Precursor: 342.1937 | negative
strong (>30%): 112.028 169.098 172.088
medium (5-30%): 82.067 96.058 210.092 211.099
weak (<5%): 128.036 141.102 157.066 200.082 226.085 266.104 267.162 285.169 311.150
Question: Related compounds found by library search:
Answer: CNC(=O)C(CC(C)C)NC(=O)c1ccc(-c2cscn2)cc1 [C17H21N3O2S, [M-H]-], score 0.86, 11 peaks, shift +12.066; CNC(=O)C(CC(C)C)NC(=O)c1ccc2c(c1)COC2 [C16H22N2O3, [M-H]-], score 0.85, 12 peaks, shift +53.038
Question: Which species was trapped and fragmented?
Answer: [M-H]-
Question: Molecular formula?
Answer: C18H25N5O2
Question: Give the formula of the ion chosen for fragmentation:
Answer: C18H24N5O2-
Question: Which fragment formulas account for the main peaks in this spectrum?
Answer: 311.150 C17H19N4O2-; 211.099 C12H11N4-; 172.088 C10H10N3-; 169.098 C8H13N2O2-; 96.058 C4H6N3-; 82.067 C5H8N-
Question: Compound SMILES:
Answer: CNC(=O)C(CC(C)C)NC(=O)c1ccc(-n2nc(C)nc2C)cc1
Question: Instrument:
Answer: Bruker timsTOF Pro 2
Question: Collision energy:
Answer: 40 eV
Question: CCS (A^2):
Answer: 197.1
